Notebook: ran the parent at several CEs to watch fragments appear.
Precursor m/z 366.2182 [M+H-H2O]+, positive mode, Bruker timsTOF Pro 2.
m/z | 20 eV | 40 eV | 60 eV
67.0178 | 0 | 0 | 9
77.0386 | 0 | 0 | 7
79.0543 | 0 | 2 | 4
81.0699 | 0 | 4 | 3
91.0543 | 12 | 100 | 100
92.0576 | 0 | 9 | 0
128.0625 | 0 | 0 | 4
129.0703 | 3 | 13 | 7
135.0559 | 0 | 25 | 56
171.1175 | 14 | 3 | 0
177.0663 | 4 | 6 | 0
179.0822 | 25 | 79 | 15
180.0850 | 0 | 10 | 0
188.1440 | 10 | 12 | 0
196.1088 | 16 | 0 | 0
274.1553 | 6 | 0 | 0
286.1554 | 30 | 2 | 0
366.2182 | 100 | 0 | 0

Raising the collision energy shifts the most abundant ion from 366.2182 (C22H28N3O2+) to 91.0543 (C7H7+).
Top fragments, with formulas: 286.1554 C16H20N3O2+; 196.1088 C9H14N3O2+; 188.1440 C13H18N+; 179.0822 C9H11N2O2+; 171.1175 C13H15+; 135.0559 C7H7N2O+; 91.0543 C7H7+
Predicted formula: C22H29N3O3
Enter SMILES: CC1Cc2c(C(=O)N(Cc3ccccc3)CC3(O)CCCC3)n[nH]c2C(C)O1
